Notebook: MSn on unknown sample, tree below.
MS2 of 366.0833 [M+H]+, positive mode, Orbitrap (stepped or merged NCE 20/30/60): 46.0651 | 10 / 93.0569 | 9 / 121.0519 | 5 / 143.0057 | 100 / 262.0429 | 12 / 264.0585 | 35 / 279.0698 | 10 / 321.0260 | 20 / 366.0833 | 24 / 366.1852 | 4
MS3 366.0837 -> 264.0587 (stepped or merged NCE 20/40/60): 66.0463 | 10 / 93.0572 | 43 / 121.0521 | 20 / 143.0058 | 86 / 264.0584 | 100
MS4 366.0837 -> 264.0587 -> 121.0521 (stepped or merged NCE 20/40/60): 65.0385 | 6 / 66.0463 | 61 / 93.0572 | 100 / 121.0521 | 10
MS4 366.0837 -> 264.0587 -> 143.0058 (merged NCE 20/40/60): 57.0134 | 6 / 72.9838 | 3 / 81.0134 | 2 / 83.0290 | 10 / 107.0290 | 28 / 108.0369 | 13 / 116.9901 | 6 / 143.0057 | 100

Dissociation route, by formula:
C17H18ClFN3OS+ -(C3H6N2S)-> C14H12ClFNO+ -(C7H5ClF)-> C7H7NO+
C17H18ClFN3OS+ -(C3H6N2S)-> C14H12ClFNO+ -(C7H7NO)-> C7H5ClF+
{"formula": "C17H17ClFN3OS", "smiles": "CCNC(=S)NN=Cc1cccc(OCc2c(F)cccc2Cl)c1"}
